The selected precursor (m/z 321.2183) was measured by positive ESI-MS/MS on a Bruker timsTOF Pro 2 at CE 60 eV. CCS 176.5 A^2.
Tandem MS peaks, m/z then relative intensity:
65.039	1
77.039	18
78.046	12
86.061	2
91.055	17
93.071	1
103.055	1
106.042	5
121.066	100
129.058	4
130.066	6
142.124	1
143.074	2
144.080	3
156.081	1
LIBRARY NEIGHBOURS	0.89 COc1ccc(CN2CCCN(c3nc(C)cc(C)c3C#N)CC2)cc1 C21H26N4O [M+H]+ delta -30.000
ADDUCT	[M+H]+
FORMULA	C18H28N2O3
DIAGNOSTIC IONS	121.066 = methoxybenzyl; 91.055 = benzyl/tropylium; 77.039 = phenyl
GROUPS	amide, methoxy, tertiary amine, benzene ring, morpholine
SMILES	CCC1(C)COCCN1CC(=O)N(C)Cc1ccc(OC)cc1
